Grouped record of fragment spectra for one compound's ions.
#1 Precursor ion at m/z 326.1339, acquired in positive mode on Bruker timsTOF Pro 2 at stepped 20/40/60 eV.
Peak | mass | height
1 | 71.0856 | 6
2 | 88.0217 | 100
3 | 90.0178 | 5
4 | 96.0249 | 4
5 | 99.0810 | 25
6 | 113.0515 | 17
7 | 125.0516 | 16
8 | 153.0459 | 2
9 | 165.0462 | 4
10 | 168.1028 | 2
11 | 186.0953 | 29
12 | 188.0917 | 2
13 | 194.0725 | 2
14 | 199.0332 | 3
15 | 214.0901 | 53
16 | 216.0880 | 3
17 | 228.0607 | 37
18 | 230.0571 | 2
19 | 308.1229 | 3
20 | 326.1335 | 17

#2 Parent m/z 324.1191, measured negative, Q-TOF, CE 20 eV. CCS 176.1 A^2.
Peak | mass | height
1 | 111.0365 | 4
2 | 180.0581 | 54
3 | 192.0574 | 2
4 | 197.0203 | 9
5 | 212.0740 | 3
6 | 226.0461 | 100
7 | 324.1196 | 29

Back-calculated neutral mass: 325.1266 from 326.1339 as [M+H]+, 325.1264 from 324.1191 as [M-H]-.
formula	C15H20FN3O2S
fragments	from the [M+H]+ precursor, 228.0607 C9H11FN3OS+, 214.0901 C10H16NO2S+, 186.0953 C9H16NOS+, 99.0810 C6H11O+, 88.0217 C3H6NS+
smiles	CC(C)(C)CC(=O)N1CSCC1C(=O)Nc1ccc(F)cn1
